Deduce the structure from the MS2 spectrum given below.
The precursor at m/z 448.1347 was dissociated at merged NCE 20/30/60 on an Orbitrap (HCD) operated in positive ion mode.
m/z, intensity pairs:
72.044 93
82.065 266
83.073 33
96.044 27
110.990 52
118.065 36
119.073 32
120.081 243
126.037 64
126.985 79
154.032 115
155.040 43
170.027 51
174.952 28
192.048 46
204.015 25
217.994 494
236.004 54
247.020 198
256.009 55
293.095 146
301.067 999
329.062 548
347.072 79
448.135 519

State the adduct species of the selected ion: [M+H]+. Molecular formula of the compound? C21H25N3O4S2. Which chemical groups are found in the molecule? amide, sulfonamide, benzene ring, piperidine, thiophene. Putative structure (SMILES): CN(C)C(=O)c1csc(S(=O)(=O)N2CCC(C(=O)N3CCc4ccccc43)CC2)c1. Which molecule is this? 5-{[4-(2,3-DIHYDRO-1H-INDOLE-1-CARBONYL)PIPERIDIN-1-YL]SULFONYL}-N,N-DIMETHYLTHIOPHENE-3-CARBOXAMIDE.
